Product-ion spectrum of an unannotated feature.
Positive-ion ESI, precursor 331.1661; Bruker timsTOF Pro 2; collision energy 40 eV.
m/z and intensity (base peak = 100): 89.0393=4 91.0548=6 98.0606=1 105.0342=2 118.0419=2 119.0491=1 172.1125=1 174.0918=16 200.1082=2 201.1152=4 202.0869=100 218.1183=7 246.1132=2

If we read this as [M+H]+, the neutral should be 331.1661 - 1.0073 = 330.1588 Da.
Q: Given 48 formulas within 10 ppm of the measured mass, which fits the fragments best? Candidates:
C11H22N8O2S +0.5 ppm, 97%
C18H22N2O4 +2.6 ppm, 100%
C16H19FN6O -4.9 ppm, 100%
C11H19FN8O3 +7.3 ppm, 100%
Tie-break: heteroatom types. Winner C18H22N2O4 (+2.6 ppm, RDBE 9); runner-up C16H19FN6O needs more element kinds.
Breaking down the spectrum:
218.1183 C13H16NO2+, loss of C5H7NO2
202.0869 C12H12NO2+, loss of C6H11NO2
174.0918 C11H12NO+, loss of C7H11NO3
91.0548 C7H7+, loss of C11H16N2O4; benzyl/tropylium
89.0393 C7H5+, loss of C11H18N2O4
Bond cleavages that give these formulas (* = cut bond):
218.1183 *C(=O)C1(C)CCN(C(=O)c2ccc(*)cc2)C1
202.0869 *C(=O)c1ccc(CN2CCCC2=O)cc1
174.0918 *c1ccc(CN2CCCC2=O)cc1
91.0548 *Cc1ccc(*)cc1
Result: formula C18H22N2O4, SMILES CC1(C(=O)O)CCN(C(=O)c2ccc(CN3CCCC3=O)cc2)C1
